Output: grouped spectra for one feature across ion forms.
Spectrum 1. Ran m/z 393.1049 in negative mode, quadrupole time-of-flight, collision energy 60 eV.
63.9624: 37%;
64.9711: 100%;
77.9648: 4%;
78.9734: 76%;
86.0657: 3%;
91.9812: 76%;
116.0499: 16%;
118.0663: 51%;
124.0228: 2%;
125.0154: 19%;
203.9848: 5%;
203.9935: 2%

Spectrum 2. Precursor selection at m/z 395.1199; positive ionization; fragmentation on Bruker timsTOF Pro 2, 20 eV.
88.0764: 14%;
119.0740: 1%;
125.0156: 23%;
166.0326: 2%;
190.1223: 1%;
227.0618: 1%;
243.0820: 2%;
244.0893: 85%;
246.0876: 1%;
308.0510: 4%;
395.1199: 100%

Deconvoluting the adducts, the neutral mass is 394.1122 from 393.1049 as [M-H]-, 394.1126 from 395.1199 as [M+H]+.
1. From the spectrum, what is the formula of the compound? C19H23ClN2O3S
2. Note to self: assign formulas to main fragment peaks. from the [M+H]+ precursor, 308.0510 C15H15ClNO2S+; 125.0156 C7H6Cl+; 88.0764 C4H10NO+
3. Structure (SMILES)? O=S(=O)(Cc1cccc(Cl)c1)NCC(c1ccccc1)N1CCOCC1
